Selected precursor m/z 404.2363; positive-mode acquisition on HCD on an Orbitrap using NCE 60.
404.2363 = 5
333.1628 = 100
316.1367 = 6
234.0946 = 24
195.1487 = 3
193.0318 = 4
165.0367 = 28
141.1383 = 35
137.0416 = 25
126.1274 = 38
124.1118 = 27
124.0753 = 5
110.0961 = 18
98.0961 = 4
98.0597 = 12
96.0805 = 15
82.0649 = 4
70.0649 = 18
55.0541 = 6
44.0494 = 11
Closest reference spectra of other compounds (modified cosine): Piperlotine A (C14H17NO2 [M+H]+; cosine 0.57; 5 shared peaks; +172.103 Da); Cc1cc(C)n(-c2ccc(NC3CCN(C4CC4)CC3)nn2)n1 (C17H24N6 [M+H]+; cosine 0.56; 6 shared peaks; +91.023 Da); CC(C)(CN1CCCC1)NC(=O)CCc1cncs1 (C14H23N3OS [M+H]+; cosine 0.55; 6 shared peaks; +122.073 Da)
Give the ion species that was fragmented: [M+H]+
exact_mass_neutral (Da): 403.2293
Formulas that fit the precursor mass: C21H35ClFNO3 (+0.2 ppm), C22H33N3O2S (-0.8 ppm), C16H32F3N3O5 (-0.9 ppm), C20H27F2N7 (-1.4 ppm), C11H30FN9O6 (-3.2 ppm); 35 CHNOPSFCl formulas within 5 ppm
Top-ranked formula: C22H33N3O2S
2D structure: N1(C(=O)c2cc3c(s2)CCC(C(=O)NCCC2CCN(C)CC2)C3)CCCC1
